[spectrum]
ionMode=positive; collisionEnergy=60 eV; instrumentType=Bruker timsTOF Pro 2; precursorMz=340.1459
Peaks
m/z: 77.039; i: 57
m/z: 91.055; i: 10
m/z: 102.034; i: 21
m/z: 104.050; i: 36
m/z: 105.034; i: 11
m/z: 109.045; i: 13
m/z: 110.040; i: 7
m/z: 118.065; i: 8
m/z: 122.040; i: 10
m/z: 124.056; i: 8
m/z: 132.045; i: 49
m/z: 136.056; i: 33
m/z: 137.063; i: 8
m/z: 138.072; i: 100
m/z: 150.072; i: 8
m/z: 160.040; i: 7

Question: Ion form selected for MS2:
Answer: [M+H]+
Question: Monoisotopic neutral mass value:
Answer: 339.1383
Question: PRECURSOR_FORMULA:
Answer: C19H19FN3O2+
Question: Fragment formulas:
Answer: 138.072 C8H9FN+, 132.045 C8H6NO+, 77.039 C6H5+
Question: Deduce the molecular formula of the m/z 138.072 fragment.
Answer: C8H9FN+
Question: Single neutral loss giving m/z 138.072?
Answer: C11H10N2O2
Question: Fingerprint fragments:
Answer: 109.045 = fluorobenzyl, 77.039 = phenyl
Question: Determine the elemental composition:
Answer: C19H18FN3O2
Question: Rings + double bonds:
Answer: 12
Question: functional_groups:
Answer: amide, aniline nitrogen, benzene ring, piperazine, aryl fluoride
Question: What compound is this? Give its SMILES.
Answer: O=C(Cc1noc2ccccc12)N1CCN(c2ccc(F)cc2)CC1
Question: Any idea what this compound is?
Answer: 2-(1,2-benzoxazol-3-yl)-1-[4-(4-fluorophenyl)piperazin-1-yl]ethan-1-one
